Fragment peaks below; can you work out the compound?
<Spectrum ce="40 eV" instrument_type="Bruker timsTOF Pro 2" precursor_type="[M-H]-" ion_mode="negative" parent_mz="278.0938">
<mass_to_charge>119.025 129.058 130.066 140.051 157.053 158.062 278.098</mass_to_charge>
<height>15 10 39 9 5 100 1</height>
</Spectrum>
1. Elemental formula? C16H13N3O2
2. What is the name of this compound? 6-(furan-2-yl)-2-methyl-N-(pyridin-3-yl)pyridine-3-carboxamide
3. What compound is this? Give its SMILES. Cc1nc(-c2ccco2)ccc1C(=O)Nc1cccnc1
